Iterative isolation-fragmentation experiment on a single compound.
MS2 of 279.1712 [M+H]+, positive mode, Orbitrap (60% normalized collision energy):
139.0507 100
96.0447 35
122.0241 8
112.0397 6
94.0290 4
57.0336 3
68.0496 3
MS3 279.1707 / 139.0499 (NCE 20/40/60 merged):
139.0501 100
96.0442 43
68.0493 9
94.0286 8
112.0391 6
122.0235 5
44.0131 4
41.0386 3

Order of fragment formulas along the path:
C15H23N2O3+, minus C9H16O gives C6H7N2O2+
From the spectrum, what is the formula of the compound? C15H22N2O3
Any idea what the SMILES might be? CC(C)Oc1cncc(C(=O)NC2(C)CCCOC2)c1
